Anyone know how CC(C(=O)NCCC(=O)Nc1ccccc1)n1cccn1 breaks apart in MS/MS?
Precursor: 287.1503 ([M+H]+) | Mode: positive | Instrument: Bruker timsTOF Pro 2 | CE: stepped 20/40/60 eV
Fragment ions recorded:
Abundant | 95.061 140.082 194.093
Less abundant | 152.082
Low abundance | 68.050 69.045 77.039 94.065 126.056 130.065 148.076 287.151
